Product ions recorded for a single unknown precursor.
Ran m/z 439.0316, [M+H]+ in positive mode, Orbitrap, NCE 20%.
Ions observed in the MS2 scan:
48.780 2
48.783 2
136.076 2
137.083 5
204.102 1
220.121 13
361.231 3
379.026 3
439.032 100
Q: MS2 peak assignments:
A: 220.121 C12H16N2O2+; 137.083 C8H11NO+
Q: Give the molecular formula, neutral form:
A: C18H19BrN2O4S
Q: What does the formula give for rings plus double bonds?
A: 10
Q: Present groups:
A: lactam, methoxy, sulfonamide, benzene ring, aryl bromide
Q: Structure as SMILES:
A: COc1ccc(N2CC(CNS(=O)(=O)c3ccc(Br)cc3)CC2=O)cc1
